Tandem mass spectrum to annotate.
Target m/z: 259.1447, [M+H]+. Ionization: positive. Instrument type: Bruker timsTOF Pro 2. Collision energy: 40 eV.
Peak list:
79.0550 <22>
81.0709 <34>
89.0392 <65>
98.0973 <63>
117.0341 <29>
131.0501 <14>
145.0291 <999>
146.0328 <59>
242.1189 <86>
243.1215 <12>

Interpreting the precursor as [M+H]+ gives M = 259.1447 - 1.0073, i.e. 258.1374 Da.
Mass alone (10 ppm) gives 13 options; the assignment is C15H18N2O2, error +2.3 ppm, RDBE 8.
Fragment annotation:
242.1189 C15H16NO2+, loss of ammonia (H3N)
145.0291 C9H5O2+, loss of C6H14N2
98.0973 C6H12N+, loss of C9H7NO2
89.0392 C7H5+, loss of C8H14N2O2
81.0709 C6H9+, loss of C9H10N2O2
The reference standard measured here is 1-[1-(1-benzofuran-3-carbonyl)piperidin-2-yl]methanamine, C15H18N2O2, NCC1CCCCN1C(=O)c1coc2ccccc12.
